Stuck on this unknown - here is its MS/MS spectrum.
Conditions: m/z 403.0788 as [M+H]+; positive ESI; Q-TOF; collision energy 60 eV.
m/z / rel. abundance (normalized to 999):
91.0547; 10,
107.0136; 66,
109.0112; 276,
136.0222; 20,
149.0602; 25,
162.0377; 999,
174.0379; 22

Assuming [M+H]+, what neutral mass results? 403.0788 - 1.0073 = 402.0715 Da.
244 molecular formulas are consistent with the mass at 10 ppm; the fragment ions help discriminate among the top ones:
C19H10N6O5 +0.6 ppm, 100%
C11H11F5N6O5 +1.0 ppm, 100%
C19H18N2O4S2 +1.8 ppm, 100%
Fragment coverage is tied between C19H18N2O4S2 and C19H10N6O5; the assignment is C19H18N2O4S2 (+1.8 ppm, RDBE 12).
Fragment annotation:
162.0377 C9H8NS+, loss of C10H11NO4S
107.0136 C6H3O2+, loss of C13H16N2O2S2
Result: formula C19H18N2O4S2, SMILES O=S(=O)(c1ccc2c(c1)OCCCO2)N1CC(c2nc3ccccc3s2)C1
